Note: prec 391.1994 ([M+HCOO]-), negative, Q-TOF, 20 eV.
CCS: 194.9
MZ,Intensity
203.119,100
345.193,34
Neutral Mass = 346.2005
Formula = C18H26N4O3
Fragments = 345.193 C18H25N4O3-; 203.119 C12H15N2O-
Smiles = CC(NC(=O)N1CCC(C(=O)Nc2ccccc2)CC1)C(=O)N(C)C
